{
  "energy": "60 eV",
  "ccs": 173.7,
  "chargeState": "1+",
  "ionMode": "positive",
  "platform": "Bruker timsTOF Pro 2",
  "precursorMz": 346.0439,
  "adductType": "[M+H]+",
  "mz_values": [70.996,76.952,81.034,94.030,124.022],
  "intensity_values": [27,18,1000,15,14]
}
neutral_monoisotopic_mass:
345.0354
Looking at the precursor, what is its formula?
C14H12N5O2S2+
Write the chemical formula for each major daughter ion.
81.034 C5H5O+
m/z 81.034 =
C5H5O+
Loss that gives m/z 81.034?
C9H7N5OS2
Molecular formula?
C14H11N5O2S2
How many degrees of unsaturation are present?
12
What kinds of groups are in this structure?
thioether, furan, thiazole
In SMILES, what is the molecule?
C(c1ccco1)n1nnnc1SCc1csc(-c2ccoc2)n1
